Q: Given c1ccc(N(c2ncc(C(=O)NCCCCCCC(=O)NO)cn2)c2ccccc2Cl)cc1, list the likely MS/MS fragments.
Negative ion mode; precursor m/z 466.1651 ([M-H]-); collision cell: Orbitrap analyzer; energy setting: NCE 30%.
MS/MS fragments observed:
S > 30 %: [466.1633 [C24H25ClN5O3-]; 263.1140 [C12H15N4O3-]; 202.0423 [C12H9ClN-]; 185.0925 [C8H13N2O3-]; 92.0249 [C4H2N3-]]
M 5–30 %: [95.0247; 41.9982 [CNO-]]
